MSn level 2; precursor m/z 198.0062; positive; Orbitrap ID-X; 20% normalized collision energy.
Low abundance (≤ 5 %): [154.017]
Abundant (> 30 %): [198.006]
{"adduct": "[M+H]+", "formula": "C7H4ClN3O2", "precursor_ion": "C7H5ClN3O2+", "neutral_losses": "CO2 (carbon dioxide) to 154.017", "groups": "carboxylic acid; imidazole; pyrimidine; aryl chloride", "smiles": "O=C(O)c1cnc2ncc(Cl)cn12", "name": "6-chloroimidazo[1,2-a]pyrimidine-3-carboxylic acid"}
